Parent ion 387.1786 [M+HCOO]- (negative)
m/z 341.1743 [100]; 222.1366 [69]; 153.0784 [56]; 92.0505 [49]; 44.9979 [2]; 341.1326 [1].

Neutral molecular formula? C17H22N6O2. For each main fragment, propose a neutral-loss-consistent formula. 341.1743 C17H21N6O2-; 222.1366 C10H16N5O-; 92.0505 C6H6N-. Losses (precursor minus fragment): CH2O2 (formic acid from the adduct) to 341.1743. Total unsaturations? 10. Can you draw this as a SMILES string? CN(C)c1nc(N2CCOCC2)ncc1NC(=O)Nc1ccccc1. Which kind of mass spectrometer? Orbitrap ID-X. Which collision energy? 20% (normalized).
